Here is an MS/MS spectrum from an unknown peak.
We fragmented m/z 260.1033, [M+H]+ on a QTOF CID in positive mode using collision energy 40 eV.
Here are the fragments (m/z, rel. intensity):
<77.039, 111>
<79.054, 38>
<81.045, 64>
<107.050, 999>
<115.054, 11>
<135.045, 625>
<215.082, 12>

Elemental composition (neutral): C13H13N3O3
Functional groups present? carboxylic acid; amide; benzene ring; pyrazole
Annotated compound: 4-{[2-(1H-pyrazol-1-yl)acetamido]methyl}benzoic acid
What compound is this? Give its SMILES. O=C(Cn1cccn1)NCc1ccc(C(=O)O)cc1
